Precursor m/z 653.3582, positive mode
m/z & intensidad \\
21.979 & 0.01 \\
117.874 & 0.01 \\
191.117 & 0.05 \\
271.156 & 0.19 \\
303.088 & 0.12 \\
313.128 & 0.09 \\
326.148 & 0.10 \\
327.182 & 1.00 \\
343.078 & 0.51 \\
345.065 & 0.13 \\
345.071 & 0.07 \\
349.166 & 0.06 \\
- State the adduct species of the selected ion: [2M+H]+
- Provide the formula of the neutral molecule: C18H22N4O2
- What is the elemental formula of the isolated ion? C36H45N8O4+
- Structural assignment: CCn1cc(CC(=O)N2CC(C)C(=O)N(C)c3ccccc32)cn1
- MS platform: Bruker timsTOF Pro 2
- Collision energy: 40 eV
- Collision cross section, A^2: 241.8
